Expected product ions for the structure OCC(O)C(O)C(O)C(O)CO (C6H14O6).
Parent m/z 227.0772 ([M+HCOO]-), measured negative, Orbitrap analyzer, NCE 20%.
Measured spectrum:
intense (over 30%):
181.071 [C6H13O6-]
moderate (5 to 30%):
101.024 [C4H5O3-] / 163.061 [C6H11O5-]
faint (up to 5%):
71.013 [C3H3O2-] / 89.024 [C3H5O3-] / 119.035 [C4H7O4-] / 130.983
